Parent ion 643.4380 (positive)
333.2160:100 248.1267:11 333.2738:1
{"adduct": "[2M+Na]+", "formula": "C17H30N2O3", "fragments": "333.2160 C17H30N2NaO3+; 248.1267 C12H19NNaO3+", "smiles": "O=C(CC1CCCO1)N1CCC(O)(CN2CCCCC2)CC1", "instrument": "Bruker timsTOF Pro 2", "collision_energy": "60 eV", "ccs": "274.9"}
